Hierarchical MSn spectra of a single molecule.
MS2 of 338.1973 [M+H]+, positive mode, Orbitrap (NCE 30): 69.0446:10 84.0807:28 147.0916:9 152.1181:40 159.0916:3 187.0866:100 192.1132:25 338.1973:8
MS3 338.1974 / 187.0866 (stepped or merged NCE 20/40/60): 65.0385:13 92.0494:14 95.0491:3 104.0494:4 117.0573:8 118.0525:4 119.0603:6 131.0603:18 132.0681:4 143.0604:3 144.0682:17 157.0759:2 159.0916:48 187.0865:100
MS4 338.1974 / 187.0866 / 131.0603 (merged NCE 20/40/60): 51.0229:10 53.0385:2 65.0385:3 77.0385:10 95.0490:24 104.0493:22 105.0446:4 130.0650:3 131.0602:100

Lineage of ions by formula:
C19H24N5O+, minus C8H13N3 gives C11H11N2O+, minus C3H4O gives C8H7N2+
1. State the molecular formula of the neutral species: C19H23N5O
2. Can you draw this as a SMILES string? c1ccc2c(c1)nc(CC)n2CC(=O)N1CCCCC1c1ncc[nH]1
